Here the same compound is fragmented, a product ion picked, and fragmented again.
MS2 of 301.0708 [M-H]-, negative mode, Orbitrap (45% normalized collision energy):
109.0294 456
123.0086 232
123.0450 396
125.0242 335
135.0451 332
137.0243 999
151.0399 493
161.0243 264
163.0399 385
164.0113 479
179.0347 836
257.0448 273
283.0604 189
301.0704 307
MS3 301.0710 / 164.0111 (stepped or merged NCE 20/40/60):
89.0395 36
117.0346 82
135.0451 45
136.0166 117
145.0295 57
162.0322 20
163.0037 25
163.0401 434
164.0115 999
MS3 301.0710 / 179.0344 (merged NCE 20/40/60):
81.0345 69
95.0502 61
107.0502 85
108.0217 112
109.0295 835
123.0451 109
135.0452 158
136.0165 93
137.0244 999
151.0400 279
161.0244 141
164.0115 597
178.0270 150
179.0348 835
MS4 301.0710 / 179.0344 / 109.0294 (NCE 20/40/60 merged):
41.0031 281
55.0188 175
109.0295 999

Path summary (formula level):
C16H13O6-, minus C8H9O2 gives C8H4O4-
C16H13O6-, minus C7H6O2 gives C9H7O4-, minus C3H2O2 gives C6H5O2-
Q: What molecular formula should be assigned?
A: C16H14O6
Q: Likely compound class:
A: Benzopyrans / 1-benzopyrans
Q: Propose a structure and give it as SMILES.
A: C12c3cc(O)c(O)cc3CC1(O)COc1c2ccc(O)c1O
Q: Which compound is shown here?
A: Hematoxylin
